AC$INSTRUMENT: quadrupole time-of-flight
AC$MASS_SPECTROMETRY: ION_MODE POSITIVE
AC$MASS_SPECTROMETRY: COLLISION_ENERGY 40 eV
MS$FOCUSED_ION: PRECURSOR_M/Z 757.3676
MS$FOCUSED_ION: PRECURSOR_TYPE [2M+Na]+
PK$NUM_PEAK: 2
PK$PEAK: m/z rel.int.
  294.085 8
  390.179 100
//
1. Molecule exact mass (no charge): 367.1896
2. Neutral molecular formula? C21H25N3O3
3. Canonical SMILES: CC1(C)CN(C(=O)Cn2c(=O)ccn(Cc3ccccc3)c2=O)C1C1CC1
4. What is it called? 1-benzyl-3-[2-(2-cyclopropyl-3,3-dimethylazetidin-1-yl)-2-oxoethyl]-1,2,3,4-tetrahydropyrimidine-2,4-dione
